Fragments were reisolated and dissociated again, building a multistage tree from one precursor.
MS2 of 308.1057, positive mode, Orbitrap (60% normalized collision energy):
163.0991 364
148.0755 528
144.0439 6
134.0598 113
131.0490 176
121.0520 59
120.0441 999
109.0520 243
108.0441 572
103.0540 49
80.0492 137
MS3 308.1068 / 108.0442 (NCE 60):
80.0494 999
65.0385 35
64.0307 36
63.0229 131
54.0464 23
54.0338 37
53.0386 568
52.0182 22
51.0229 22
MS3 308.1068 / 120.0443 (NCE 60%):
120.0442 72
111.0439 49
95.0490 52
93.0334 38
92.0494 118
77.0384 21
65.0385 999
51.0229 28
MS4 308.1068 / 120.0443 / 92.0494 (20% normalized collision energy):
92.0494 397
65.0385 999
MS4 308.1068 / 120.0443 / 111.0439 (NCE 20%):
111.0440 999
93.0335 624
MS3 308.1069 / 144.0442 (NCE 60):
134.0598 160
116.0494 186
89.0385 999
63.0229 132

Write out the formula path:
C14H18N3O3S+, minus C8H12N2O2S gives C6H6NO+
C14H18N3O3S+, minus C7H12N2O2S gives C7H6NO+, minus CO gives C6H6N+
C14H18N3O3S+, minus C5H12N2O2S gives C9H6NO+
State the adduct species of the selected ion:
[M+H]+
Predicted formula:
C14H17N3O3S
Deduced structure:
CCC1CN(S(=O)(=O)c2cn(C)cn2)c2ccccc2O1
